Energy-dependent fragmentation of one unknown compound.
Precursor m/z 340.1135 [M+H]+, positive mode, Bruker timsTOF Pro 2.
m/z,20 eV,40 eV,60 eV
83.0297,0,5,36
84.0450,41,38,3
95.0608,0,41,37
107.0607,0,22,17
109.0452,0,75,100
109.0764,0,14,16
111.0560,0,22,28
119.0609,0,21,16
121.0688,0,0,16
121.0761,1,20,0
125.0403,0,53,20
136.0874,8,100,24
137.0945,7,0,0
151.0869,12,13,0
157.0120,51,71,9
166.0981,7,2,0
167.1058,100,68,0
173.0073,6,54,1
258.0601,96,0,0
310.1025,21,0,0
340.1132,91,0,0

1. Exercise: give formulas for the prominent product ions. 310.1025 C14H17FN3O2S+, 258.0601 C11H13FNO3S+, 173.0073 C7H6FO2S+, 157.0120 C7H6FOS+, 151.0869 C8H11N2O+, 136.0874 C7H10N3+, 121.0761 C7H9N2+, 119.0609 C7H7N2+
2. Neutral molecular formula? C15H18FN3O3S
3. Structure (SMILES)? Cc1ccc(S(=O)(=O)NC2CCOC2c2cnn(C)c2)c(F)c1
